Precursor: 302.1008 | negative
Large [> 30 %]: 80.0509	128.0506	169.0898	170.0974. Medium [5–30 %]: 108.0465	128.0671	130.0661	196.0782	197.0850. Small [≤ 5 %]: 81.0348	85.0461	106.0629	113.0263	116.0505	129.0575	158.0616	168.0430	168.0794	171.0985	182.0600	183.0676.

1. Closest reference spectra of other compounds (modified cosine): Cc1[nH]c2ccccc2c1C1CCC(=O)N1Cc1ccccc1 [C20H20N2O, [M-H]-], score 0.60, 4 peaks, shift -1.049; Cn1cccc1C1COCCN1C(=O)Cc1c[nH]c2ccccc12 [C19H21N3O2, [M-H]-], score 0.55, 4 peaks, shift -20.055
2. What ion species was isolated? [M-H]-
3. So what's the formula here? C14H16F3NO3
4. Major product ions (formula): 197.0850 C13H11NO-; 183.0676 C12H9NO-; 170.0974 C12H12N-; 169.0898 C12H11N-; 158.0616 C10H8NO-; 130.0661 C9H8N-; 80.0509 C5H6N-
5. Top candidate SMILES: O=C(O)Cc1cccc(NC(=O)C(C)(C)CC(F)(F)F)c1
6. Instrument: Bruker timsTOF Pro 2
7. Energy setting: 60 eV
8. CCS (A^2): 166.5
